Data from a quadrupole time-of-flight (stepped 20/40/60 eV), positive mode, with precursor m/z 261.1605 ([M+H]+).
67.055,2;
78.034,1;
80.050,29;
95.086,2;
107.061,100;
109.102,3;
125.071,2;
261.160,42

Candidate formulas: C8H20N8S (+0.2 ppm), C15H20N2O2 (+2.9 ppm), C10H20F4N2O (+7.9 ppm); 8 CHNOPSFCl formulas within 10 ppm
What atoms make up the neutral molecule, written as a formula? C15H20N2O2
Deduce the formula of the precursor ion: C15H21N2O2+
Annotated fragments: 107.061 C6H7N2+; 80.050 C5H6N+
Structure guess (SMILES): O=C(CC1CC2CCC1C2)Nc1ncccc1CO
